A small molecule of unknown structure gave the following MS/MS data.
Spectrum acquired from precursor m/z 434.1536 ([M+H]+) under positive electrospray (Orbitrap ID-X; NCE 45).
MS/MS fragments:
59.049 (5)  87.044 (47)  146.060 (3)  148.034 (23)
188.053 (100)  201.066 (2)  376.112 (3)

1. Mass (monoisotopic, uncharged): 433.1460
2. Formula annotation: C24H23N3O3S
3. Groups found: benzene ring, thiazole
4. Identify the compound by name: PHT-7.3
5. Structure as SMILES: Cc1ccc(-c2csc(Cn3nc(CC4OCCCO4)c4ccccc4c3=O)n2)cc1
